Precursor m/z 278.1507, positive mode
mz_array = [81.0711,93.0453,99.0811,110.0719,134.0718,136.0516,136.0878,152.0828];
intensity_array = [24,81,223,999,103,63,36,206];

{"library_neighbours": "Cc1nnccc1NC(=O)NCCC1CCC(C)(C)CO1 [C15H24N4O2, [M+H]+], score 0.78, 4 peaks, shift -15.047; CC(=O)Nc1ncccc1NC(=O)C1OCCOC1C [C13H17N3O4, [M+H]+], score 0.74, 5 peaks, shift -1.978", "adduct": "[M+H]+", "neutral_mass": "277.1426", "formula": "C14H19N3O3", "fragments": "152.0828 C7H10N3O+; 136.0878 C7H10N3+; 136.0516 C6H6N3O+; 134.0718 C7H8N3+; 110.0719 C5H8N3+; 99.0811 C6H11O+; 93.0453 C5H5N2+", "smiles": "C1CCOC(C)C1C(=O)Nc1ncccc1NC(C)=O", "instrument": "Bruker timsTOF Pro 2", "collision_energy": "40 eV", "ccs": "159.3"}
